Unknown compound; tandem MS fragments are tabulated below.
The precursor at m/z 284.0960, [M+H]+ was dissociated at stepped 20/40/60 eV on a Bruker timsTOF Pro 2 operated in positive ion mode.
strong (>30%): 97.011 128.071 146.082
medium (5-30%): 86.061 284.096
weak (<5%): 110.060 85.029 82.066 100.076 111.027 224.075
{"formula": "C13H17NO4S", "name": "2-{4-[3-(thiophen-2-yl)propanoyl]morpholin-2-yl}acetic acid", "smiles": "c1ccsc1CCC(=O)N1CCOC(CC(=O)O)C1"}
